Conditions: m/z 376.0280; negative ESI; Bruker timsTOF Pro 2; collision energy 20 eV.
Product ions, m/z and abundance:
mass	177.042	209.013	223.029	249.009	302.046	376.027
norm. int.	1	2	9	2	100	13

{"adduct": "[M-H]-", "formula": "C15H12ClN5O3S", "smiles": "Cc1nc2c(=O)[nH]c(SCC(=O)Nc3cccc(Cl)c3)nc2nc1O"}
